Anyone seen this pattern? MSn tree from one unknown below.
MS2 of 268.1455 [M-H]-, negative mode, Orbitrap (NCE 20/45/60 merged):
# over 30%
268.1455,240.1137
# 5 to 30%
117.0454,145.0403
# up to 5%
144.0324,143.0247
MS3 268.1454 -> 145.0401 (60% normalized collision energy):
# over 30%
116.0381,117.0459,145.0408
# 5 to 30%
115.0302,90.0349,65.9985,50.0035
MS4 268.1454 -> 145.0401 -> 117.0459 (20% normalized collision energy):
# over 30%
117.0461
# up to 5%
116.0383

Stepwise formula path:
C16H18N3O- -(C8H13N)-> C8H5N2O- -(CO)-> C7H5N2-
- What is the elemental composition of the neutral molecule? C16H19N3O
- Molecular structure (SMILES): O=C(c1c[nH]c2cccnc12)N1CCCC1C1CCC1
